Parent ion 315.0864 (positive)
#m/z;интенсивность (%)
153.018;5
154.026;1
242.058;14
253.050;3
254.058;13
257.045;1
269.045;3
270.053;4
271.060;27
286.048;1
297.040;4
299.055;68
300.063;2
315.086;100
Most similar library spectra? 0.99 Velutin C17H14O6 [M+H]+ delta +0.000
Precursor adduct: [M+H]+
Top-ranked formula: C17H14O6
Key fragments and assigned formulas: 299.055 C16H11O6+, 271.060 C15H11O5+, 254.058 C15H10O4+, 242.058 C14H10O4+, 153.018 C7H5O4+
Which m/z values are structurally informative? 153.018 = flavonoid A-ring RDA ion (1,3A+)
Biosynthesis-based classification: Shikimates and Phenylpropanoids; Flavonoids; Flavones
Annotation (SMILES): COc1ccc(-c2cc(=O)c3c(O)cc(O)cc3o2)cc1OC
What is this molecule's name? 4'-METHYLCHRYSOERIOL
Common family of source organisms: Asteraceae
MS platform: Orbitrap ID-X
CE: merged NCE 20/60
